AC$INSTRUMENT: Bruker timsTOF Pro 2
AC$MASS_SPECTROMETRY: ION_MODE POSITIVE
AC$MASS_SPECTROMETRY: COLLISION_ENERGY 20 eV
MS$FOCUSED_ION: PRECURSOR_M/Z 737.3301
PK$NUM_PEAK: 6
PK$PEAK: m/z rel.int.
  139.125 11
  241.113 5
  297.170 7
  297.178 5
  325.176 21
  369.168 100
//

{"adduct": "[2M+H]+", "formula": "C18H20N6O3", "fragments": "369.168 C18H21N6O3+; 139.125 C8H15N2+", "smiles": "Cn1nc(C(C)(C)C)cc1C(=O)Nc1cccc(-n2cc(C(=O)O)nn2)c1"}
